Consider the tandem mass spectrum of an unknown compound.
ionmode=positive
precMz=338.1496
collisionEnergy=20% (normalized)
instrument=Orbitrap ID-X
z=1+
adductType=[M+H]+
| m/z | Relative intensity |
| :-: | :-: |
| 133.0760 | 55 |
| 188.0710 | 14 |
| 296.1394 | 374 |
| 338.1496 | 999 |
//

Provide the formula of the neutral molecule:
C19H19N3O3
Common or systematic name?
Talampanel
Structure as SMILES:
CC(=O)N1N=C(c2ccc(N)cc2)c2cc3c(cc2CC1C)OCO3
